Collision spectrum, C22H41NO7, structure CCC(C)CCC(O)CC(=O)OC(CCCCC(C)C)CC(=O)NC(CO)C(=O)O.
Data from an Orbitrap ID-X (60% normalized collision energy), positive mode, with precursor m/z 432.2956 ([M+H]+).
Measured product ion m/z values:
Intense: [60.044 [C2H6NO+] / 106.050 [C3H8NO3+] / 69.070 [C5H9+]]
Moderate: [88.039 [C3H6NO2+] / 55.054 [C4H7+] / 83.085 [C6H11+] / 93.070 [C7H9+] / 107.085 [C8H11+] / 97.065 [C6H9O+] / 81.070 [C6H9+] / 95.085 [C7H11+] / 79.054 [C6H7+] / 119.085 [C9H11+] / 67.054 [C5H7+]]
Faint: [97.101 [C7H13+] / 84.044 [C4H6NO+]]
